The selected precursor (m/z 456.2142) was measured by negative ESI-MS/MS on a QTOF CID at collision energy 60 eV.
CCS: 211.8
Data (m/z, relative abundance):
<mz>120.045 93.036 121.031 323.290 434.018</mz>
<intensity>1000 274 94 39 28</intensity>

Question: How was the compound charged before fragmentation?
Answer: [M+HCOO]-
Question: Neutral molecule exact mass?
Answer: 411.2158
Question: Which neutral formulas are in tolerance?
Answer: C23H29N3O4 (+0.5 ppm), C15H34ClN7O2S (-5.7 ppm), C18H35FNO6P (-6.3 ppm), C19H35ClFNO5 (-6.8 ppm); 74 CHNOPSFCl formulas within 10 ppm
Question: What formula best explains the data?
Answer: C23H29N3O4
Question: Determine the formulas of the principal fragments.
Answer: 121.031 C7H5O2-; 120.045 C7H6NO-; 93.036 C6H5O-
Question: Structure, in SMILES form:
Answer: COc1ccc(CCNC(=O)NC2CCN(C(=O)c3ccccc3)CC2)cc1OC
